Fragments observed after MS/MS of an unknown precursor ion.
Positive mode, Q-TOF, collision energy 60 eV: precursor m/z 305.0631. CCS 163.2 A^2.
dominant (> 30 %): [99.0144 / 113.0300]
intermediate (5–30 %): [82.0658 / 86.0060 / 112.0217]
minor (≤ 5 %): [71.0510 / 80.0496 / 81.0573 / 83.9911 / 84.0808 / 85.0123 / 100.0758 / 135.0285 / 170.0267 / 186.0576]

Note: [M+H]+ assumed; M = 305.0631 - 1.0073 = 304.0558 Da.
Formula: C11H16N2O4S2, +2.2 ppm, RDBE 5 (one of 70 candidates at 10 ppm).
Explained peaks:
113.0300 C5H7NS+, loss of C6H10NO4S
112.0217 C5H6NS+, loss of C6H11NO4S
100.0758 C5H10NO+, loss of C6H7NO3S2
99.0144 C4H5NS+, loss of C7H12NO4S
86.0060 C3H4NS+, loss of C8H13NO4S
83.9911 C3H2NS+, loss of C8H15NO4S
82.0658 C5H8N+, loss of C6H9NO4S2
80.0496 C5H6N+, loss of C6H11NO4S2
Candidate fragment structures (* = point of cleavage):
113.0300 *c1cnc(CC)s1
112.0217 *c1cnc(CC)s1
99.0144 *Cc1ncc(*)s1
86.0060 *c1cnc(*)s1
Answer: rac-(3R,4R)-1-[(2-ethyl-1,3-thiazol-5-yl)sulfonyl]-4-methylpyrrolidine-3-carboxylic acid; C11H16N2O4S2; CCc1ncc(S(=O)(=O)N2CC(C)C(C(=O)O)C2)s1
